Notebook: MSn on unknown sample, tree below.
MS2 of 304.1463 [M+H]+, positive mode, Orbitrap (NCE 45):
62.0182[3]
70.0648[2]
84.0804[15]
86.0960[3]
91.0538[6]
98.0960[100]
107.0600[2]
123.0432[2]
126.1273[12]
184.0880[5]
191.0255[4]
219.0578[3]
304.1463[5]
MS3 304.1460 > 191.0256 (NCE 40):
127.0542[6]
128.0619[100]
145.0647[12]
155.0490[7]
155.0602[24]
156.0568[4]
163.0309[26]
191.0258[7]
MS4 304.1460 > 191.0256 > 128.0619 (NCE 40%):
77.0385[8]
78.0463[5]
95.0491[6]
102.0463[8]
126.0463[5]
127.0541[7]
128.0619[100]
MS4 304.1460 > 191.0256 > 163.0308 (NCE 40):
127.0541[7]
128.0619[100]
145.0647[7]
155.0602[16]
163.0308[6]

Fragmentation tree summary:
C18H23ClNO+ -(C7H15N)-> C11H8ClO+ -(CClO)-> C10H8+
C18H23ClNO+ -(C7H15N)-> C11H8ClO+ -(CO)-> C10H8Cl+
- Chemical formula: C18H22ClNO
- Structure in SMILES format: Clc1ccc(OCCCN2CCCCC2)c2ccccc12
- Name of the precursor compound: 4-chloro-1-naphthyl 3-(1-piperidinyl)propyl ether
